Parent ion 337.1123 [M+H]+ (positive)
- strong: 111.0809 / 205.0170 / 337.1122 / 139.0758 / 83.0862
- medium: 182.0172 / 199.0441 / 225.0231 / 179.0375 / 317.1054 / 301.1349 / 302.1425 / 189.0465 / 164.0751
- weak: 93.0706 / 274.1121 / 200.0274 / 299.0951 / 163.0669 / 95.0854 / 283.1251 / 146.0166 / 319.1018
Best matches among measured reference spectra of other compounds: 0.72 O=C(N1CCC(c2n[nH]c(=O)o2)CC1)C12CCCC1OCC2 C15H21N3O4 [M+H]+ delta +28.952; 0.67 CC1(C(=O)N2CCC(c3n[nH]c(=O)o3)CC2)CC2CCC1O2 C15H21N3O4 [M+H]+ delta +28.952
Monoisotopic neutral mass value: 336.1041
Possible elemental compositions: C17H18ClFN2O2 (+2.8 ppm), C17H21ClN2OS (-3.8 ppm), C9H22ClFN4O4S (+4.7 ppm); 83 CHNOPSFCl formulas within 10 ppm
Neutral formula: C17H18ClFN2O2
Structure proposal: Fc1cccc(Cl)c1CCc1noc(C23CCCC2OCC3)n1
Instrument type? Bruker timsTOF Pro 2
Energy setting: 20 eV
Collision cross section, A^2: 168.3
